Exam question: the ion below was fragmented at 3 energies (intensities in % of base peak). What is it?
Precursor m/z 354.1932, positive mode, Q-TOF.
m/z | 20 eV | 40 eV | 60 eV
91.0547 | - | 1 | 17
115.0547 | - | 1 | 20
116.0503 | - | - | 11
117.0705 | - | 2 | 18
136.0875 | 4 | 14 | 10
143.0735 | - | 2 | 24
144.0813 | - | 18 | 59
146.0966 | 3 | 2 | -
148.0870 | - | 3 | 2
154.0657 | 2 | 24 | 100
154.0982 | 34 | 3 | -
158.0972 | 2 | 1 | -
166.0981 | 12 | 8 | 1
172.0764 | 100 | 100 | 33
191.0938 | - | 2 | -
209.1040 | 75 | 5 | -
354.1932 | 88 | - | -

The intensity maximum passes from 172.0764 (C11H10NO+) at low energy to 154.0657 (C11H8N+) at high energy.
Adduct: [M+H]+
Fragments: 209.1040 C9H13N4O2+, 172.0764 C11H10NO+, 166.0981 C8H12N3O+, 154.0982 C7H12N3O+, 154.0657 C11H8N+, 144.0813 C10H10N+, 143.0735 C10H9N+, 136.0875 C7H10N3+
Formula: C19H23N5O2
Smiles: C(=O)(NCC1CCOC1c1nnc(C)[nH]1)c1cc2ccccc2n1CC
